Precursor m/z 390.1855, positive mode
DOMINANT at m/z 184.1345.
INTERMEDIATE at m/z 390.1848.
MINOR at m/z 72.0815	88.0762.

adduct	[M+H]+
neutral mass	389.1773
formula	C20H27N3O3S
smiles	c1c(-c2nnc(CN3CCOCC4(CCOCC4)C3)o2)sc2c1CCCC2
instrument	Bruker timsTOF Pro 2
collision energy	stepped 20/40/60 eV
ccs	202.4
